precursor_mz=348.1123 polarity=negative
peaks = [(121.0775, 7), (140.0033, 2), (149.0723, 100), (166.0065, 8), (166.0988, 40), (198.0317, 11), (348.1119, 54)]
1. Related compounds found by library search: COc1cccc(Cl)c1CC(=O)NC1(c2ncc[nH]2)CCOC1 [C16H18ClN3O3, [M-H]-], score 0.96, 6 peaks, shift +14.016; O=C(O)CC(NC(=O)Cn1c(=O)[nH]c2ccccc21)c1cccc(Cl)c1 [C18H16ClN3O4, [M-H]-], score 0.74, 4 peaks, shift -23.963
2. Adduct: [M-H]-
3. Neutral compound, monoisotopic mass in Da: 349.1193
4. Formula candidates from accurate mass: C17H20ClN3O3 (+0.7 ppm), C14H24Cl2F3NO (+2.5 ppm), C11H20F4N3O3P (+5.0 ppm), C10H17ClFN9O2 (+5.2 ppm), C17H20ClF4N (-7.1 ppm); 80 CHNOPSFCl formulas within 10 ppm
5. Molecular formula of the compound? C17H20ClN3O3
6. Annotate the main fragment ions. 166.0988 C8H12N3O-; 166.0065 C8H5ClNO-; 149.0723 C8H9N2O-; 121.0775 C7H9N2-
7. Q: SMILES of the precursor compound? COc1cccc(Cl)c1CC(=O)NC1(c2nc(C)c[nH]2)CCOC1
8. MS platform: Bruker timsTOF Pro 2
9. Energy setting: 20 eV
10. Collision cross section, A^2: 188.8
